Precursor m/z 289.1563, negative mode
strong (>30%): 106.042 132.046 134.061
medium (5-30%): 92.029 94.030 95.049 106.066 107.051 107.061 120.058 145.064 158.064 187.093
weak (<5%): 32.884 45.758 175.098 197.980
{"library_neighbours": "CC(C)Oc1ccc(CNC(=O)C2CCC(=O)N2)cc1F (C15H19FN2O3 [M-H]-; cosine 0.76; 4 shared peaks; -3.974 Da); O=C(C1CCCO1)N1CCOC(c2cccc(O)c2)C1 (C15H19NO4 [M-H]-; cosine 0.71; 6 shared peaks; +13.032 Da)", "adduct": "[M-H]-", "formula": "C16H22N2O3", "fragments": "134.061 C8H8NO-, 132.046 C8H6NO-, 107.061 C6H7N2-, 107.051 C7H7O-, 106.066 C7H8N-, 106.042 C7H6O-, 95.049 C6H7O-, 92.029 C6H4O-", "smiles": "COc1cc(C)cc(CNC(=O)C2CC(C)CC(=O)N2)c1", "instrument": "Bruker timsTOF Pro 2", "collision_energy": "60 eV", "ccs": "177.2"}
